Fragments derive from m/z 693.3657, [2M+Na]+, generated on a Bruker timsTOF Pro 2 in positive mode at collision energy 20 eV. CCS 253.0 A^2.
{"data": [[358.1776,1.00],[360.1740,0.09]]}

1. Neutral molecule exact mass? 335.1879
2. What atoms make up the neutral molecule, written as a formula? C14H29N3O4S
